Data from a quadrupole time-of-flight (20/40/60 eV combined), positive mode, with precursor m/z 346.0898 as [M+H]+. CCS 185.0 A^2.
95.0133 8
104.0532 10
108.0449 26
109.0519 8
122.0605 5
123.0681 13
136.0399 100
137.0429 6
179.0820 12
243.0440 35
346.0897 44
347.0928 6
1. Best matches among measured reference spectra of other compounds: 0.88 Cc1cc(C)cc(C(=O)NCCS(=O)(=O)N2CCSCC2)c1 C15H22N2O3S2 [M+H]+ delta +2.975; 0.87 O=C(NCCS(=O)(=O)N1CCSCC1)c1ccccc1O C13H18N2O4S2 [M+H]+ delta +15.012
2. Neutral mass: 345.0817
3. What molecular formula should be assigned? C13H19N3O4S2
4. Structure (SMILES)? COc1ccc(C(=O)NCCS(=O)(=O)N2CCSCC2)cn1
5. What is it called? 6-methoxy-N-[2-(thiomorpholine-4-sulfonyl)ethyl]pyridine-3-carboxamide
